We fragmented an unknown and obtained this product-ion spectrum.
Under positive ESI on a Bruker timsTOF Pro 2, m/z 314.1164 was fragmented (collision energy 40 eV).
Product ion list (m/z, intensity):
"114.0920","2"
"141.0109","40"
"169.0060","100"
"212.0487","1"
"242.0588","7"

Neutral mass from [M+H]+: 314.1164 - 1.0073 = 313.1091 Da.
Taking C15H20ClNO4 from the 47 candidates at 10 ppm (+3.3 ppm error, RDBE 6).
Fragments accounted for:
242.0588 C11H13ClNO3+, loss of C4H8O
169.0060 C8H6ClO2+, loss of C7H15NO2
141.0109 C7H6ClO+, loss of C8H15NO3
Fragments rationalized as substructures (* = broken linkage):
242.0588 *CN(CCO*)Cc1ccc(C(=O)O)c(Cl)c1
169.0060 *Cc1ccc(C(=O)O)c(Cl)c1
141.0109 *C(=O)c1ccc(*)cc1Cl
Identification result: 2-chloro-4-{[2-(methoxymethyl)-2-methylmorpholin-4-yl]methyl}benzoic acid (C15H20ClNO4) with SMILES c1(C(=O)O)ccc(CN2CCOC(C)(COC)C2)cc1Cl.
